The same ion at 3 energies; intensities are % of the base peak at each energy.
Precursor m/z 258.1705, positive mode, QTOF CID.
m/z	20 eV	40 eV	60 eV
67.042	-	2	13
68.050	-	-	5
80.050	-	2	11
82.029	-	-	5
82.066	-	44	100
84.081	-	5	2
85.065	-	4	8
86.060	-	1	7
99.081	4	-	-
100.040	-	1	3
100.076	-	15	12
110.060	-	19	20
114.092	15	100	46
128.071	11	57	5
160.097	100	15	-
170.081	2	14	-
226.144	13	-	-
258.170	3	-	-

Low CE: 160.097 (C7H14NO3+) most intense. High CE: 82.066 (C5H8N+) most intense.
1. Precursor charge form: [M+H]+
2. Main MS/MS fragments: 226.144 C12H20NO3+, 170.081 C8H12NO3+, 160.097 C7H14NO3+, 128.071 C6H10NO2+, 114.092 C6H12NO+, 110.060 C6H8NO+, 100.076 C5H10NO+, 82.066 C5H8N+
3. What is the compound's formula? C13H23NO4
4. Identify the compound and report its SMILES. C1CCC(COC)(C(=O)O)N1C(=O)CC(C)(C)C
5. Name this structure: 1-(3,3-dimethylbutanoyl)-2-(methoxymethyl)pyrrolidine-2-carboxylic acid
